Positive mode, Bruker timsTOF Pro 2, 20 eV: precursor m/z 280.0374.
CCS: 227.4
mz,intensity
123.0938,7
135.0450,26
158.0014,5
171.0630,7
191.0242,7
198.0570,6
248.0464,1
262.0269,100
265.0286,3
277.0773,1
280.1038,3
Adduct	[M+H]+
Neutral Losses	H2O (water) to 262.0269
Formula	C13H10ClNO4
Smiles	O=C(O)c1cccc(CNC(=O)c2ccc(Cl)o2)c1
